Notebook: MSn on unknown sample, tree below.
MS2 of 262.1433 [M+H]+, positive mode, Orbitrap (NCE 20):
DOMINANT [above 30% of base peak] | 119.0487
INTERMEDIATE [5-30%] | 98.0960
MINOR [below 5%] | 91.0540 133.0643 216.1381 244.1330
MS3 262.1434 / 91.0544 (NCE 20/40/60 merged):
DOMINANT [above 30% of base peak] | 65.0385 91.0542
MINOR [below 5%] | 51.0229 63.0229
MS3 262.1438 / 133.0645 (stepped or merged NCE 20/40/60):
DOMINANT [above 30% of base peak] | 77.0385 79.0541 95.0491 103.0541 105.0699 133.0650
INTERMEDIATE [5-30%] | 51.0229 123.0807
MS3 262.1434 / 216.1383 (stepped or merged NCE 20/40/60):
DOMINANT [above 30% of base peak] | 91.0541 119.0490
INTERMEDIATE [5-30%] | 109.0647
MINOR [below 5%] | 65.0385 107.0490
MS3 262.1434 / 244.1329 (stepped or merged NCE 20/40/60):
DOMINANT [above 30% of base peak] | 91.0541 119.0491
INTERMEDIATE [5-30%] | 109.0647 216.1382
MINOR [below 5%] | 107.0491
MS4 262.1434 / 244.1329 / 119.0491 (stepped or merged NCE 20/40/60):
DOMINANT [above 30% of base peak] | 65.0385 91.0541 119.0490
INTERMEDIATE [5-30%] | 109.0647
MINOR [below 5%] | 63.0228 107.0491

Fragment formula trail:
C15H20NO3+, minus C8H13NO3 gives C7H7+
C15H20NO3+, minus CH2O2 gives C14H18NO+
C15H20NO3+, minus H2O gives C15H18NO2+, minus C7H11NO gives C8H7O+
- Empirical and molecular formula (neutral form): C15H19NO3
- Structure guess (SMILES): Cc1ccccc1C(=O)NC1(C(=O)O)CCCCC1
